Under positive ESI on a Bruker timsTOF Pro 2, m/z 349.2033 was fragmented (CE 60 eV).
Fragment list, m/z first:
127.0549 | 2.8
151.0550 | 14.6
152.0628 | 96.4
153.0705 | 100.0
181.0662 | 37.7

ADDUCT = [M+H]+
FORMULA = C21H24N4O
SMILES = c1cccc(-c2ccc(C(=O)NCC(c3cnn(C)c3)N(C)C)cc2)c1
